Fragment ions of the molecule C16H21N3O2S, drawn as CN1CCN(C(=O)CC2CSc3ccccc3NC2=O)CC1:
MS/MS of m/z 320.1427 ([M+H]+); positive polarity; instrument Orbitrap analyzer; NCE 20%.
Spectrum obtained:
MAJOR | 101.1071 [C5H13N2+] 220.0426 [C11H10NO2S+] 320.1426 [C16H22N3O2S+]
MODERATE | 151.0752 [C9H11O2+]
